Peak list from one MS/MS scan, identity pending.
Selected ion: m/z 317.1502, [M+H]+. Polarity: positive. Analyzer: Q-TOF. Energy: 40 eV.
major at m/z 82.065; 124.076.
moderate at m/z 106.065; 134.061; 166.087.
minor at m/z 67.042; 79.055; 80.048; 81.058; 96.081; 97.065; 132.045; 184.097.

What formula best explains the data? C17H20N2O4
Translate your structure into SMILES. Cc1noc(C)c1C(C)CC(=O)Nc1ccccc1CC(=O)O
